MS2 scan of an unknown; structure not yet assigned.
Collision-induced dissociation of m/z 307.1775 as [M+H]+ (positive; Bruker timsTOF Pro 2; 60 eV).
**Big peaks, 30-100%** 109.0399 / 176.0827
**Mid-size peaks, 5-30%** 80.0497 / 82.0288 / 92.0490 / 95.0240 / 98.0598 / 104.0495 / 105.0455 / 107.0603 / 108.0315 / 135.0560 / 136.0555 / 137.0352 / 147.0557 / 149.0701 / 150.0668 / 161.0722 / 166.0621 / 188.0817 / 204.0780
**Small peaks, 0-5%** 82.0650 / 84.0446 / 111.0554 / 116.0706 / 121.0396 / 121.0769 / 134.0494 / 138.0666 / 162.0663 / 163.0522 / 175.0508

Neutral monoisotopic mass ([M+H]+): 307.1775 - 1.0073 = 306.1702 Da
Taking C15H22N4O3 from the 17 candidates at 10 ppm (+3.4 ppm error, RDBE 7).
Key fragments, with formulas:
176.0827 C9H10N3O+, loss of C6H13NO2
161.0722 C9H9N2O+, loss of C6H14N2O2
150.0668 C7H8N3O+, loss of C8H15NO2
137.0352 C6H5N2O2+, loss of C9H18N2O
109.0399 C5H5N2O+, loss of C10H18N2O2
98.0598 C5H8NO+, loss of C10H15N3O2
82.0288 C4H4NO+, loss of C11H19N3O2
Hit: N-[(1-tert-butyl-5-oxopyrrolidin-3-yl)methyl]-6-methoxypyrimidine-4-carboxamide, C15H22N4O3, COc1cc(C(=O)NCC2CC(=O)N(C(C)(C)C)C2)ncn1
